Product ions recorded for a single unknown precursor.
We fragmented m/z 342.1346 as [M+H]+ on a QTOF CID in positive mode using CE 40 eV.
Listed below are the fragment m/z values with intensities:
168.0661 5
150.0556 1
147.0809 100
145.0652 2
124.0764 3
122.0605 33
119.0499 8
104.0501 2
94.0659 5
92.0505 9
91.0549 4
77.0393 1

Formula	C19H19NO5
Smiles	C1CCc2cc(CC(=O)Nc3cccc(OCC(=O)O)c3)ccc2O1
